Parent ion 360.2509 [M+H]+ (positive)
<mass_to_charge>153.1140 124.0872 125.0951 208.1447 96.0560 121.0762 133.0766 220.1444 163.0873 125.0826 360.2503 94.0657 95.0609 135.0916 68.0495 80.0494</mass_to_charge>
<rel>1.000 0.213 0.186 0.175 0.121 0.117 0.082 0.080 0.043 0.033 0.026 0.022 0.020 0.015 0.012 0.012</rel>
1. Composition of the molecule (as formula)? C18H29N7O
2. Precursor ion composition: C18H30N7O+
3. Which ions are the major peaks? 208.1447 C11H18N3O+, 153.1140 C7H13N4+, 125.0951 C8H13O+, 124.0872 C6H10N3+, 96.0560 C4H6N3+
4. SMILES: CCN1C(=O)CCC(CNCc2c(C)nnn2CC)C1c1cnn(C)c1
5. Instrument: Bruker timsTOF Pro 2
6. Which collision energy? 20/40/60 eV combined
7. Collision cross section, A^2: 186.4
